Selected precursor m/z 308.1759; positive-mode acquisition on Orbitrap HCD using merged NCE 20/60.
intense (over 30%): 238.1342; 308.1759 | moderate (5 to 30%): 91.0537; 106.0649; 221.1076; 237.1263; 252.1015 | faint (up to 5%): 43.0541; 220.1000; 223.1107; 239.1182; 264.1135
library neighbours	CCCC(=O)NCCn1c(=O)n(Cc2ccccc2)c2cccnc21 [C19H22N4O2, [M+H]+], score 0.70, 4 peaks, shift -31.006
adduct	[M+H]+
formula	C19H21N3O
fragments	238.1342 C15H16N3+, 221.1076 C15H13N2+, 106.0649 C7H8N+, 91.0537 C7H7+
smiles	CCCC(=O)Nc1cc(-c2nc3ccc(C)cc3[nH]2)ccc1C
name	N-[2-METHYL-5-(6-METHYL-1H-1,3-BENZODIAZOL-2-YL)PHENYL]BUTANAMIDE
